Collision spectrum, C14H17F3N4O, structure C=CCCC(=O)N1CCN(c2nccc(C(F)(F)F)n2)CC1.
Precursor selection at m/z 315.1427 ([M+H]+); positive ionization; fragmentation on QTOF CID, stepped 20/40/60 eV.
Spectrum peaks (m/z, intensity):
**strong** 190.0594 233.1017 315.1435
**medium** 169.0453 170.0526 216.0749 217.0715
**weak** 147.0168
Collision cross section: 173.1
